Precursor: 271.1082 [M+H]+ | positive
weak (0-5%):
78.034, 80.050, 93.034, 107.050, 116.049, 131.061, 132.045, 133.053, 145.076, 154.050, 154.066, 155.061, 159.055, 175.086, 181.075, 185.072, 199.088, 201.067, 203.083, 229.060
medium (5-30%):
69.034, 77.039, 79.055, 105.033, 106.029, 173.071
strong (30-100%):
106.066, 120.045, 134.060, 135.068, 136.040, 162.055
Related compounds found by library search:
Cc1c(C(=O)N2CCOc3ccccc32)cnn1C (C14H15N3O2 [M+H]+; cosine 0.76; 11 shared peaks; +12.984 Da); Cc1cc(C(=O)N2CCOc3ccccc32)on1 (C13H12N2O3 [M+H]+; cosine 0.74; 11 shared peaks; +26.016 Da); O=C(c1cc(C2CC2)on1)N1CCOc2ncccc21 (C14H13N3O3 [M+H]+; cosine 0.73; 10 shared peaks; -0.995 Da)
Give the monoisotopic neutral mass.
270.1004
Formulas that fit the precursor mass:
C15H14N2O3 (+1.8 ppm), C10H15ClN6O (+4.9 ppm), C10H20FO5P (-8.6 ppm), C11H20ClFO4 (-9.2 ppm); 29 CHNOPSFCl formulas within 10 ppm
Neutral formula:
C15H14N2O3
Fragment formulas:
162.055 C9H8NO2+, 136.040 C7H6NO2+, 134.060 C8H8NO+
What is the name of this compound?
4-(5-cyclopropyl-1,2-oxazole-3-carbonyl)-3,4-dihydro-2H-1,4-benzoxazine
Structure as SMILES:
O=C(c1cc(C2CC2)on1)N1CCOc2ccccc21
Instrument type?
Bruker timsTOF Pro 2
Collision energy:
40 eV
CCS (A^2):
158.9
